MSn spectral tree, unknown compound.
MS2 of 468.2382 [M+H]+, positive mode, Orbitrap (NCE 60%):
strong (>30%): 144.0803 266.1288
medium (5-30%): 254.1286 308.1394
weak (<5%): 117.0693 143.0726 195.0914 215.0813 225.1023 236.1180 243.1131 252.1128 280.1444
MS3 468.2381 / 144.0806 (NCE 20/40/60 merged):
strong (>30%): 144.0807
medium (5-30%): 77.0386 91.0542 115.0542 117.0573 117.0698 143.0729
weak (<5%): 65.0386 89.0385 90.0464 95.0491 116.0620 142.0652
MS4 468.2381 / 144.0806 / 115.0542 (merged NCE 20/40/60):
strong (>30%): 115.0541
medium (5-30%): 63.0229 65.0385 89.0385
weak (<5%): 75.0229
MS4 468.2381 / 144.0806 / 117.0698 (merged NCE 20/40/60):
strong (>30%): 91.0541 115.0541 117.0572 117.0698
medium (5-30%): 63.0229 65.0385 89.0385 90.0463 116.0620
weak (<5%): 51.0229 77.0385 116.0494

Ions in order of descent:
C28H30N5O2+, minus C18H20N4O2 gives C10H10N+, minus CH3N gives C9H7+
C28H30N5O2+, minus C18H20N4O2 gives C10H10N+, minus CHN gives C9H9+
Q: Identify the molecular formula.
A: C28H29N5O2
Q: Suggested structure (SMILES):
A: COc1nc2c(c(C)nn2-c2ccccc2)c(C)c1CCC(=O)NCCc1c[nH]c2ccccc12
Q: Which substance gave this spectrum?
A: N-[2-(1H-INDOL-3-YL)ETHYL]-3-{6-METHOXY-3,4-DIMETHYL-1-PHENYL-1H-PYRAZOLO[3,4-B]PYRIDIN-5-YL}PROPANAMIDE
